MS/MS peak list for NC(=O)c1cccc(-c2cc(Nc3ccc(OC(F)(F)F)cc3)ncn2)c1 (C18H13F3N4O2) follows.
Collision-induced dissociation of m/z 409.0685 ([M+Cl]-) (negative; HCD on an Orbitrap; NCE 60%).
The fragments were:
strong (>30%): 84.991 [CF3O-] 304.095
medium (5-30%): 41.998 [CNO-] 261.090 303.088 [C17H11N4O2-] 373.090 [C18H12F3N4O2-]
weak (<5%): 264.093 330.085 [C17H11F3N3O-]
